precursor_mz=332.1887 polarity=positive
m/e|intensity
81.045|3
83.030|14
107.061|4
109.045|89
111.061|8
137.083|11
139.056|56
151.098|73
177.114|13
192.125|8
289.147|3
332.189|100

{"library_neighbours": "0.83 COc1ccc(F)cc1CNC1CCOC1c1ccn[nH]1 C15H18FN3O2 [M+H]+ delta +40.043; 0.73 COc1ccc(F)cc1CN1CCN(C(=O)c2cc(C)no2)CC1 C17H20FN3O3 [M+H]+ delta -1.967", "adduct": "[M+H]+", "candidate_formulas": "C17H22FN5O (+1.8 ppm), C15H27FN3O2P (-3.2 ppm), C18H31Cl2N (-5.8 ppm), C12H28F2N3O3P (-6.7 ppm), C12H25N7O2S (+7.2 ppm); 25 CHNOPSFCl formulas within 10 ppm", "formula": "C17H22FN5O", "smiles": "CNc1cc(N2CCN(Cc3cc(F)ccc3OC)CC2)ncn1", "name": "6-{4-[(5-fluoro-2-methoxyphenyl)methyl]piperazin-1-yl}-N-methylpyrimidin-4-amine", "instrument": "Bruker timsTOF Pro 2", "collision_energy": "stepped 20/40/60 eV", "ccs": "183.9"}
